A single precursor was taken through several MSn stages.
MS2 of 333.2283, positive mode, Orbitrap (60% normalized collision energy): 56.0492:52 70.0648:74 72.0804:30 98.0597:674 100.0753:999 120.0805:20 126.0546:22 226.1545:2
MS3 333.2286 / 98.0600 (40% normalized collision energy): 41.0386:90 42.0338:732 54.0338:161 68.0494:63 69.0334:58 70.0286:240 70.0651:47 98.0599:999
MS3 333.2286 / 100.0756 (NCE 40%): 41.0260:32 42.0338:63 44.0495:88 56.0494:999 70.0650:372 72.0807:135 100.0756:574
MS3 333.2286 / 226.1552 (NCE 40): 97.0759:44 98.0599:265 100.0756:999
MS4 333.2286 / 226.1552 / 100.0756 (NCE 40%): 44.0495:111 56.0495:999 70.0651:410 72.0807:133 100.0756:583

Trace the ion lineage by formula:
C18H29N4O2+, minus C13H21N3O gives C5H8NO+
C18H29N4O2+, minus C13H19N3O gives C5H10NO+
C18H29N4O2+, minus C7H9N gives C11H20N3O2+, minus C6H10N2O gives C5H10NO+
adduct: [M+H]+
formula: C18H28N4O2
smiles: Cc1cccc(CCN2CCN(C(=O)CN3CCOCC3)CC2)n1
